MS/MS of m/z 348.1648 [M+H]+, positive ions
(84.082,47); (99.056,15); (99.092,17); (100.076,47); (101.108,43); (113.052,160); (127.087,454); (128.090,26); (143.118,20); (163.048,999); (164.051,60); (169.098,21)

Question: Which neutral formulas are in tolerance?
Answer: C14H20F3N5O2 (+1.8 ppm), C11H27ClFN5O2S (+5.0 ppm), C14H29ClF2NO2P (-5.0 ppm); 51 CHNOPSFCl formulas within 10 ppm
Question: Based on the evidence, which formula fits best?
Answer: C14H20F3N5O2
Question: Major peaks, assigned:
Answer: 163.048 C6H6F3N2+, 127.087 C6H11N2O+, 84.082 C5H10N+
Question: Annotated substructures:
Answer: amide, urea, pyrazole, trifluoromethyl
Question: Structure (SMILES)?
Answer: CC(=O)N1CCCN(C(=O)NC(c2cnn(C)c2)C(F)(F)F)CC1
Question: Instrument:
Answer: Bruker timsTOF Pro 2
Question: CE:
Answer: 40 eV
Question: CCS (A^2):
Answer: 171.1
